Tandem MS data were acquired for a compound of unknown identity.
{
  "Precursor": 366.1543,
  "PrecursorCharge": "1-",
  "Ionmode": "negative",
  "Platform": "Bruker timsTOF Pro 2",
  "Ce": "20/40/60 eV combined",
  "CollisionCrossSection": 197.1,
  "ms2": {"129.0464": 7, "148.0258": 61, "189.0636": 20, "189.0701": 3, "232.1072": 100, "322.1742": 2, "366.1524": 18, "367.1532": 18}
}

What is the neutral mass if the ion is [M-H]-? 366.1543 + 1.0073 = 367.1616 Da.
Accurate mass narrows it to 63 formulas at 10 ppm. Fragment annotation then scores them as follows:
C15H25N7S2 +0.8 ppm, 89%
C17H20F3N5O -1.1 ppm, 89%
C13H22N9O2P -5.0 ppm, 92%
Spectrum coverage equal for C17H20F3N5O and C13H22N9O2P. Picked C17H20F3N5O, -1.1 ppm, RDBE 9.
Top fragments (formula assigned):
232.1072 C10H13F3N3-, loss of C7H6N2O
189.0636 C8H8F3N2-, loss of C9H11N3O
Fragment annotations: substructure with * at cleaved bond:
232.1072 *N(C)CC1CCc2nc(C(F)(F)F)cn2C1
189.0636 *C1CCc2nc(C(F)(F)F)cn2C1
Compound: Cc1ccncc1NC(=O)N(C)CC1CCc2nc(C(F)(F)F)cn2C1; Formula: C17H20F3N5O
